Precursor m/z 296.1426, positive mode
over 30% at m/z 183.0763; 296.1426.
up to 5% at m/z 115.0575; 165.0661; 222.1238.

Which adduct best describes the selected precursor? [M+H]+. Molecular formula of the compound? C14H21N3O2S. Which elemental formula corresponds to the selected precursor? C14H22N3O2S+. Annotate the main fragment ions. 165.0661 C8H9N2O2+. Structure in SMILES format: Cc1nn(C)c(=O)c(C(=O)N2CC(C)SC(C)C2)c1C. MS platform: Orbitrap ID-X. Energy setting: 20% (normalized).
